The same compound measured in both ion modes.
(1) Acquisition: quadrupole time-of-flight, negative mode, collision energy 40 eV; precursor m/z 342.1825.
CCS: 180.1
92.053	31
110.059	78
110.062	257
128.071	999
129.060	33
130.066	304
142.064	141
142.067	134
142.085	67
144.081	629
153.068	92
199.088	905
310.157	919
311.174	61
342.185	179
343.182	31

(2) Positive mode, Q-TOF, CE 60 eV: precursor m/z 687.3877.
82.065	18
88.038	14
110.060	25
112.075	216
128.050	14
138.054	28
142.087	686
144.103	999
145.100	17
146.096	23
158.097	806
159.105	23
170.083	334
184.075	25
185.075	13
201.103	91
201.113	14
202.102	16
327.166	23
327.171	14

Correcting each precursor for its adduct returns 343.1898 from 342.1825 as [M-H]-, 343.1902 from 687.3877 as [2M+H]+.
- Elemental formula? C19H25N3O3
- Annotate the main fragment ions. from the [2M+H]+ precursor, 170.083 C8H12NO3+, 158.097 C11H12N+, 144.103 C7H14NO2+, 142.087 C7H12NO2+, 112.075 C6H10NO+
- Annotated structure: COC(=O)C1CCN(C(=O)NCCc2c[nH]c3c(C)cccc23)CC1
